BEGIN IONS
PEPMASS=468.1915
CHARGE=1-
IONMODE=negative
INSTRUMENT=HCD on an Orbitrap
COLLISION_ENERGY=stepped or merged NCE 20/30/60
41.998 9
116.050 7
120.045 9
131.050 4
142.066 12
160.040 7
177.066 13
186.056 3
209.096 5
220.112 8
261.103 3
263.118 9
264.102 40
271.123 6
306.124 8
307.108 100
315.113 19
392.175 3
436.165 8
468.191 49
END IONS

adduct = [M-H]-
neutral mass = 469.2002
precursor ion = C28H26N3O4-
fragments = 315.113 C20H15N2O2-, 307.108 C18H15N2O3-, 264.102 C17H14NO2-, 263.118 C17H15N2O-, 177.066 C9H9N2O2-, 142.066 C10H8N-, 120.045 C7H6NO-, 41.998 CNO-
diagnostic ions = 41.998 = cyanate
formula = C28H27N3O4
rdbe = 17
groups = ester, amide, methoxy, benzene ring, indole
smiles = COC(=O)C(Cc1ccccc1)NC(=O)C(Cc1c[nH]c2ccccc12)NC(=O)c1ccccc1
